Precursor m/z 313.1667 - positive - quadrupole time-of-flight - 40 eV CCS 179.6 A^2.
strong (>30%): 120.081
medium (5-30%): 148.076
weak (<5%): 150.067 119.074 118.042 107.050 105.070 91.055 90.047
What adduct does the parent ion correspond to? [M+H]+. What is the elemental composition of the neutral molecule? C17H20N4O2. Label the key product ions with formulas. 150.067 C7H8N3O+; 148.076 C9H10NO+; 120.081 C8H10N+. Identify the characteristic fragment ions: 91.055 = benzyl/tropylium. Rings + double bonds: 10. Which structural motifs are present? amide; methoxy; benzene ring; pyrimidine. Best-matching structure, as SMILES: CNC(=O)c1ccc(CN(c2nccc(OC)n2)C2CC2)cc1.
